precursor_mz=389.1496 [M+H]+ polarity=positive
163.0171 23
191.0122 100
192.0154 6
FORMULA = C18H20F4N2O3
SMILES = O=C(c1cc(C(F)(F)F)ccc1F)N1CCCC(C(=O)N2CCOCC2)C1
INSTRUMENT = Bruker timsTOF Pro 2
COLLISION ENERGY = 60 eV
CCS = 186.8
